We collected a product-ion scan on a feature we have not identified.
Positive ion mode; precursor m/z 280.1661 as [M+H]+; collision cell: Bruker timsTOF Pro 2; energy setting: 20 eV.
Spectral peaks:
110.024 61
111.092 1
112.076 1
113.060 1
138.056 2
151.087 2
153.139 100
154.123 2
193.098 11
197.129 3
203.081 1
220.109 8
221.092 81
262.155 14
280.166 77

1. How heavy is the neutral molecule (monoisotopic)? 279.1583
2. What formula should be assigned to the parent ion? C14H22N3O3+
3. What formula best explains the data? C14H21N3O3
4. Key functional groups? amide, piperidine
5. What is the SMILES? CCCNC(=O)C1CCCN(C(=O)c2ncoc2C)C1
6. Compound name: 1-(5-methyl-1,3-oxazole-4-carbonyl)-N-propylpiperidine-3-carboxamide
